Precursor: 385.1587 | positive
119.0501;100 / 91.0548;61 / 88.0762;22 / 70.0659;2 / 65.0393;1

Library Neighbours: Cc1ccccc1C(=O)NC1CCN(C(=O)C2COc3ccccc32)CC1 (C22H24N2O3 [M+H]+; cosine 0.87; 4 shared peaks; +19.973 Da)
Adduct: [M+H]+
Neutral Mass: 384.1508
Candidate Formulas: C21H24N2O3S (+1.7 ppm), C14H18F6N6 (+4.5 ppm), C18H20N6O4 (-8.3 ppm); 112 CHNOPSFCl formulas within 10 ppm
Formula: C21H24N2O3S
Smiles: Cc1ccc(C(=O)Nc2sc3c(c2C(=O)N2CCOCC2)CCCC3)cc1
Instrument: Bruker timsTOF Pro 2
Collision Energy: 60 eV
Ccs: 195.3
